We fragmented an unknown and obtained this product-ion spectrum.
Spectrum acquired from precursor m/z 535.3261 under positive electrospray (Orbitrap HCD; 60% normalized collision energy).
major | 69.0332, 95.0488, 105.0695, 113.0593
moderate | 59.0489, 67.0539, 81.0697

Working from [M+H]+: M = 535.3261 - 1.0073 = 534.3188 Da.
Mass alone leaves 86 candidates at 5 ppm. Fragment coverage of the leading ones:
C28H48F2O5S -0.4 ppm, 100%
C24H39FN10O3 -0.4 ppm, 100%
C25H47ClN4O6 +0.8 ppm, 100%
C30H46O8 -0.8 ppm, 100%
C27H38N10O2 +1.7 ppm, 100%
Result: C30H46O8 (-0.8 ppm, RDBE 8). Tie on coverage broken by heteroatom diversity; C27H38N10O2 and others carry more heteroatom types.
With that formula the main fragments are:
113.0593 C6H9O2+, loss of C24H38O6
105.0695 C8H9+, loss of C22H38O8
95.0488 C6H7O+, loss of C24H40O7
69.0332 C4H5O+, loss of C26H42O7
67.0539 C5H7+, loss of C25H40O8
Fragment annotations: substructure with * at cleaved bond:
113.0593 *C1CC(*)C(O)C(C)O1
Answer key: Periplocymarin (C30H46O8); SMILES C12(O)CCC(C3=CC(=O)OC3)C1(C)CCC1C2CCC2(O)CC(OC3CC(OC)C(O)C(C)O3)CCC12C
State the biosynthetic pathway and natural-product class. Terpenoids > Steroids
